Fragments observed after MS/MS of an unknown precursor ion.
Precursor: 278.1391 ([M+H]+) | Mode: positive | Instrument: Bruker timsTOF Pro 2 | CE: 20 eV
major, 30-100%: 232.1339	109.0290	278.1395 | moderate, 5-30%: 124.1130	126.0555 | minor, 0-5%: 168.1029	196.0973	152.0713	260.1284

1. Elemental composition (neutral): C15H19NO4
2. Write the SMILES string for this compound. Cc1ccc(C(=O)N2C(C(=O)O)CC3CCCCC32)o1
